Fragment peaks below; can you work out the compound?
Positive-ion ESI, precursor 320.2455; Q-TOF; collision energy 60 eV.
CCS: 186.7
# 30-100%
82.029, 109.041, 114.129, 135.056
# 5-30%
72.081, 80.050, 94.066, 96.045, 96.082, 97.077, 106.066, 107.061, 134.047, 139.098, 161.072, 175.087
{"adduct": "[M+H]+", "neutral_mass": "319.2372", "fragments": "114.129 C7H16N+, 82.029 C4H4NO+, 80.050 C5H6N+", "formula": "C17H29N5O", "smiles": "CC(C)N(Cc1cn(Cc2coc(C(C)(C)C)n2)nn1)C(C)C", "name": "({1-[(2-tert-butyl-1,3-oxazol-4-yl)methyl]-1H-1,2,3-triazol-4-yl}methyl)bis(propan-2-yl)amine"}
